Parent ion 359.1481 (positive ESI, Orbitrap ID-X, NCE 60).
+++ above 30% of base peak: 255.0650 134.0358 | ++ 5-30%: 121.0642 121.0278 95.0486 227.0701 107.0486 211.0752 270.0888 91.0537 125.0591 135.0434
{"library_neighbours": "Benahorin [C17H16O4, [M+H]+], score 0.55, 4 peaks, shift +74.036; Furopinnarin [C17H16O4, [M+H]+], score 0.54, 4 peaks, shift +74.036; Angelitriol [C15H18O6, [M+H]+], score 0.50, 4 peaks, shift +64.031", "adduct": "[M+H-H2O]+", "candidate_formulas": "C11H21ClF4N8 (0.0 ppm), C14H25N4O6P (+0.6 ppm), C20H24O7 (-2.2 ppm), C13H29O10P (+4.1 ppm), C18H23F3O5 (+4.3 ppm); 56 CHNOPSFCl formulas within 5 ppm", "formula": "C20H24O7", "diagnostic_ions": "91.0537 = benzyl/tropylium", "smiles": "CCOC(=O)C(Oc1ccccc1OC)C(O)c1ccc(OC)c(OC)c1"}
